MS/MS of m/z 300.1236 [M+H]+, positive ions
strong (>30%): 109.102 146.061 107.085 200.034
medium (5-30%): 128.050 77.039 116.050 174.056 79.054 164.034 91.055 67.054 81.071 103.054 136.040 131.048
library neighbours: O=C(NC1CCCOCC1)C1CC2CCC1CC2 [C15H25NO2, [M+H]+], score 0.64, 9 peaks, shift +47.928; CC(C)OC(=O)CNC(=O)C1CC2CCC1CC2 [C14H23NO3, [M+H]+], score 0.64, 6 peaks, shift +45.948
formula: C17H17NO4
precursor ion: C17H18NO4+
diagnostic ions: 77.039 = phenyl
rdbe: 10
smiles: CC1=CC(C)C2C(=O)N(c3ccc(C(=O)O)cc3)C(=O)C2C1
instrument: Bruker timsTOF Pro 2
collision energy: 40 eV
ccs: 170.0
